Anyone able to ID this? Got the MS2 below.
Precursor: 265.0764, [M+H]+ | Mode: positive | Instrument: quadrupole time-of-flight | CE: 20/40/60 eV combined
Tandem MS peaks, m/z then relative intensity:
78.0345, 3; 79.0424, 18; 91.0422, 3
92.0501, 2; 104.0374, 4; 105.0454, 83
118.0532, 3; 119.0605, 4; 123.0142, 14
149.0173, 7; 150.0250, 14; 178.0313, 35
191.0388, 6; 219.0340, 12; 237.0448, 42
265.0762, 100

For [M+H]+ the neutral molecule weighs 265.0764 - 1.0073 = 264.0691.
My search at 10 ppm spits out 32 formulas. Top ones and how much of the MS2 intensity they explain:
C11H12N4O2S +3.9 ppm, 92%
C9H14FN2O4P +6.1 ppm, 92%
C6H10F2N8S -9.8 ppm, 69%
Equal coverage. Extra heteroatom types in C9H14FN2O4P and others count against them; C11H12N4O2S stands (+3.9 ppm, RDBE 8).
Fragment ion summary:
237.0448 C9H9N4O2S+, loss of ethylene (C2H4)
219.0340 C9H7N4OS+, loss of ethanol (C2H6O)
191.0388 C8H7N4S+, loss of C3H6O2
79.0424 C5H5N+, loss of C6H8N3O2S
Fragments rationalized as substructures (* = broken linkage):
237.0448 *OC(=O)CSc1n[nH]c(-c2cccnc2)n1
219.0340 *C(=O)CSc1n[nH]c(-c2cccnc2)n1
191.0388 *CSc1n[nH]c(-c2cccnc2)n1
79.0424 *c1cccnc1
Annotated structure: ethyl 2-{[5-(pyridin-3-yl)-1H-1,2,4-triazol-3-yl]sulfanyl}acetate (C11H12N4O2S), CCOC(=O)CSc1n[nH]c(-c2cccnc2)n1
